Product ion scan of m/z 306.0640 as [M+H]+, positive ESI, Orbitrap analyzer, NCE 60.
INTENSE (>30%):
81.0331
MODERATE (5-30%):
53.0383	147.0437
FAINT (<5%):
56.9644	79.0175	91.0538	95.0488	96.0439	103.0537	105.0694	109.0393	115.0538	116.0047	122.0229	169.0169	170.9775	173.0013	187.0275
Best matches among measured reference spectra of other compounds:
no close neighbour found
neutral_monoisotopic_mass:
305.0567
Elemental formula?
C14H12ClN3O3
Functional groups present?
amide; furan; pyrazole; aryl chloride
SMILES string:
O=C(NCc1ccco1)c1ccc(Cn2cc(Cl)cn2)o1
What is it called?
5-[(4-chloro-1H-pyrazol-1-yl)methyl]-N-(2-furylmethyl)-2-furamide
